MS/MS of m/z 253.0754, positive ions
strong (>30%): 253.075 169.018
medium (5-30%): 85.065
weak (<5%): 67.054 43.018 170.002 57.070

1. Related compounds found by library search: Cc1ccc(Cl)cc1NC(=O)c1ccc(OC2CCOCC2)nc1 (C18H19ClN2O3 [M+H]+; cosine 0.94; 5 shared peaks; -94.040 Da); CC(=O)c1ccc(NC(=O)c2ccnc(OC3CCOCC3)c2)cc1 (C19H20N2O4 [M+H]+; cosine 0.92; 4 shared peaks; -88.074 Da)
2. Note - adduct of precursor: [M+H]+
3. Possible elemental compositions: C10H12N4O2S (+0.1 ppm), C11H18Cl2O2 (-1.0 ppm), C9H14ClFN2O3 (+1.7 ppm), C10H9F5N2 (-1.8 ppm), C7H13FN4O3S (-4.4 ppm); 10 CHNOPSFCl formulas within 5 ppm
4. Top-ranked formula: C10H12N4O2S
5. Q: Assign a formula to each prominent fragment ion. 169.018 C5H5N4OS+; 85.065 C5H9O+; 67.054 C5H7+
6. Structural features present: imidazole, pyrimidine
7. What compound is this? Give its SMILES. c12[nH]cnc1n(CC1CCCO1)c(=S)[nH]c2=O
8. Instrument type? Orbitrap ID-X
9. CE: NCE 20
